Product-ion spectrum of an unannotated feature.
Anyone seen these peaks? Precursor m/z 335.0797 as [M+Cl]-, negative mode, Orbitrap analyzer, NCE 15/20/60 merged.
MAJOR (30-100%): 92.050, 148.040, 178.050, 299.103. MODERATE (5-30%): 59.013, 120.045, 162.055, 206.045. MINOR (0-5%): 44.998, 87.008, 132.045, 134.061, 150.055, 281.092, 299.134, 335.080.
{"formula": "C16H16N2O4", "groups": "amide; alcohol; benzene ring", "smiles": "O=C(Nc1ccccc1)C(O)C(O)C(=O)Nc1ccccc1"}
